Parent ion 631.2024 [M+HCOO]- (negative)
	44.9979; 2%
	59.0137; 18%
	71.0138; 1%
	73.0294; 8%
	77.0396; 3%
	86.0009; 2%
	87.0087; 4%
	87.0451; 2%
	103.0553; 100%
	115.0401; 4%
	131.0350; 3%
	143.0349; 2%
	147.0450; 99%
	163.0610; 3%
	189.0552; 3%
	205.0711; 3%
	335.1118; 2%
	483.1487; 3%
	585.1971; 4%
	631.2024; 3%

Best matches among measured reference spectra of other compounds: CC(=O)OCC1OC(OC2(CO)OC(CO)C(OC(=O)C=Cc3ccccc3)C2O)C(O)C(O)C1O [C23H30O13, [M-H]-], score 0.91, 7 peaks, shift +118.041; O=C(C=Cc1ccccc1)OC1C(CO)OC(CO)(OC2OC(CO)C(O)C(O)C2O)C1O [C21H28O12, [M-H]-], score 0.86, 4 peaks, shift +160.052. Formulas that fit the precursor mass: C30H34O12 (-1.4 ppm), C23H46Cl2FO7PS (-3.6 ppm), C24H44ClN2O6PS2 (-4.3 ppm); 351 CHNOPSFCl formulas within 5 ppm. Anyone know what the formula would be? C30H34O12. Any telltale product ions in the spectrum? 59.0137 = acetate or sugar cross-ring ion. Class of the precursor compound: Phenylpropanoids and polyketides > Cinnamic acids and derivatives > Cinnamic acid esters. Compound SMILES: CC1OC(OCC2OC(OC(=O)C=Cc3ccccc3)C(O)C(O)C2O)C(OC(=O)C=Cc2ccccc2)C(O)C1O. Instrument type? Orbitrap ID-X, MSn scans merged into one pseudo-MS2. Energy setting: stepped or merged NCE 15/20/30/40/60.
